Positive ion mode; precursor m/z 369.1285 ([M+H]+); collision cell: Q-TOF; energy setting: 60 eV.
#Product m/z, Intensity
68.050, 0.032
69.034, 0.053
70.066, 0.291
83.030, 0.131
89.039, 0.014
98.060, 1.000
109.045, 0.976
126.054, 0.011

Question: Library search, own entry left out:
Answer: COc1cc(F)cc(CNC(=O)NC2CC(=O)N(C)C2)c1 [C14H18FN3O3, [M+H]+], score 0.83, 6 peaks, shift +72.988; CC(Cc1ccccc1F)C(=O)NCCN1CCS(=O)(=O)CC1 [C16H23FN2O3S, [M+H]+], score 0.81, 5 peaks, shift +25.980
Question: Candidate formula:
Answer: C17H21FN2O4S
Question: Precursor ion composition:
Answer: C17H22FN2O4S+
Question: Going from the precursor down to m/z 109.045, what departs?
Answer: C10H16N2O4S
Question: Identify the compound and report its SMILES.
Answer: O=C1CCCN1CC(=O)N(Cc1ccccc1F)C1CCS(=O)(=O)C1
